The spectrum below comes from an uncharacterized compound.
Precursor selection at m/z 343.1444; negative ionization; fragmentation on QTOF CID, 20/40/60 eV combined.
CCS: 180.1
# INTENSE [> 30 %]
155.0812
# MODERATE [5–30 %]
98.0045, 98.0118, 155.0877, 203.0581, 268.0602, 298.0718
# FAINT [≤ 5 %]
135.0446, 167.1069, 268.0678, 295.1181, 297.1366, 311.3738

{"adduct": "[M+HCOO]-", "precursor_ion": "C14H23N4O4S-", "fragments": "297.1366 C13H21N4O2S-; 155.0812 C7H11N2O2-; 98.0118 C3H2N2O2-", "neutral_losses": "CH2O2 (formic acid from the adduct) to 297.1366", "formula": "C13H22N4O2S", "smiles": "O=C(C(NC(N)=O)C(C)(C)C)N(C)Cc1cnc(C)s1"}
